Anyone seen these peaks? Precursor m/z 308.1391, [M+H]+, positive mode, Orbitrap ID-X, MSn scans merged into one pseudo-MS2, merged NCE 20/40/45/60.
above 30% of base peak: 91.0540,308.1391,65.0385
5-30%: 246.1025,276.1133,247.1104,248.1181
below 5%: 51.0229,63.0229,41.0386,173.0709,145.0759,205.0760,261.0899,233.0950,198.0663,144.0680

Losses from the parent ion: CH4O (methanol) to 276.1133. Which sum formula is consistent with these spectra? C18H17N3O2. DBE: 12. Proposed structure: COC(=O)c1cnc2nc(C)ccc2c1NCc1ccccc1.
